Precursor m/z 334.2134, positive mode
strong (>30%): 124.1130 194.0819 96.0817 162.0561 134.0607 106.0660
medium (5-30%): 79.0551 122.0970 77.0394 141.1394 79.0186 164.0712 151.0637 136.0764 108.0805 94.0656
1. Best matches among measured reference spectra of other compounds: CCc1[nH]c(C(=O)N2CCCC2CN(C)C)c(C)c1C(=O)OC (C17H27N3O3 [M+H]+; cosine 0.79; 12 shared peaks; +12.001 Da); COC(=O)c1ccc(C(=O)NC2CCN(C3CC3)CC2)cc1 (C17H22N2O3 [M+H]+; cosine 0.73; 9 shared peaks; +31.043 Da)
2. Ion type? [M+H]+
3. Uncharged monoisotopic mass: 333.2052
4. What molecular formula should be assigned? C18H27N3O3
5. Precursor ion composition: C18H28N3O3+
6. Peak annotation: 194.0819 C10H12NO3+; 162.0561 C9H8NO2+; 134.0607 C8H8NO+; 124.1130 C8H14N+; 96.0817 C6H10N+
7. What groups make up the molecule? ester; amide; methoxy; tertiary amine; piperidine; pyrrolidine
8. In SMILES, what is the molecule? CCc1[nH]c(C(=O)NC2CCN3CCCCC23)c(C)c1C(=O)OC
9. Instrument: Bruker timsTOF Pro 2
10. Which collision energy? 60 eV
11. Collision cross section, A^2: 189.4
